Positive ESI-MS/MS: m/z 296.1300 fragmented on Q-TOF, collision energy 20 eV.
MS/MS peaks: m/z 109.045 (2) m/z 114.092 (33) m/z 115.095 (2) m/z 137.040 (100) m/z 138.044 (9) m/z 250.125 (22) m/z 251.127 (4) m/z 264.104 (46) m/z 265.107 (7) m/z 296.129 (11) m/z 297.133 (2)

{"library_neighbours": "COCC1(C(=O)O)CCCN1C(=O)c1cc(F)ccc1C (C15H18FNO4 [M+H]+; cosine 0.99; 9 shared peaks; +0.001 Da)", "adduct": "[M+H]+", "candidate_formulas": "C8H18FN7O2S (+0.2 ppm), C15H18FNO4 (+2.5 ppm), C10H21N3O5S (+8.6 ppm), C12H22FNO4S (-8.9 ppm); 27 CHNOPSFCl formulas within 10 ppm", "formula": "C15H18FNO4", "fragments": "264.104 C14H15FNO3+; 250.125 C14H17FNO2+; 137.040 C8H6FO+; 114.092 C6H12NO+", "diagnostic_ions": "109.045 = fluorobenzyl", "rdbe": "7", "smiles": "COCC1(C(=O)O)CCCN1C(=O)c1cccc(F)c1C"}
